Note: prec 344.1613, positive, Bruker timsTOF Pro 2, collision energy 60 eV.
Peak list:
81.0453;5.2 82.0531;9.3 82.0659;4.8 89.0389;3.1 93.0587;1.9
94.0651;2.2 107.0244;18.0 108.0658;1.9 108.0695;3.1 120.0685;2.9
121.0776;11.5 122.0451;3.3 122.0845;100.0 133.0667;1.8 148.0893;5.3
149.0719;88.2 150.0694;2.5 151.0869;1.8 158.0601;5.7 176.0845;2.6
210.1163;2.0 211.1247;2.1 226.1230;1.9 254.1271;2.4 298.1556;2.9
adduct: [M+H]+
neutral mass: 343.1532
fragments: 149.0719 C8H9N2O+; 122.0845 C7H10N2+; 107.0244 C5H3N2O+
formula: C18H21N3O4
smiles: COc1cccc(CC(NC(=O)c2cnc3n2CCCC3)C(=O)O)c1
